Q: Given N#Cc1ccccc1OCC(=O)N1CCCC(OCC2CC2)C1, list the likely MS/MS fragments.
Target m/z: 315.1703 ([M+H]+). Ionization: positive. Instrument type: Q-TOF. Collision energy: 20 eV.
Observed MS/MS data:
# ProductMz, RA
243.1133, 100
84.0816, 33
214.0869, 32
261.1238, 32
128.0713, 27
315.1709, 24
189.0664, 19
96.0815, 12
186.0917, 7
298.1449, 5
125.0841, 5
169.0655, 4
CCS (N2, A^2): 174.0
